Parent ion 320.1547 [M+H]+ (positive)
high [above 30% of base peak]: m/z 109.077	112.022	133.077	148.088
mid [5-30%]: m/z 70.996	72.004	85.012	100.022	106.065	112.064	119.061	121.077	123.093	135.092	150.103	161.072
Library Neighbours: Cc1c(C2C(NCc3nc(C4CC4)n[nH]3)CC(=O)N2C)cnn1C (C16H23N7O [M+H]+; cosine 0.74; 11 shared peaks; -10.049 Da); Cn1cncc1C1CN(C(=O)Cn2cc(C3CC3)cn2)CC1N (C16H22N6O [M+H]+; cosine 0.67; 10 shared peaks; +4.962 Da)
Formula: C15H21N5OS
Precursor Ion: C15H22N5OS+
Fragments: 148.088 C8H10N3+, 135.092 C8H11N2+, 133.077 C8H9N2+, 121.077 C7H9N2+, 119.061 C7H7N2+, 112.022 C5H6NS+, 109.077 C6H9N2+, 100.022 C4H6NS+
Groups: lactam, secondary amine, pyrazole, thiazole
Smiles: Cc1csc(CNC2CC(=O)N(C)C2c2cnn(C)c2C)n1
Instrument: Bruker timsTOF Pro 2
Collision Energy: 60 eV
Ccs: 175.9
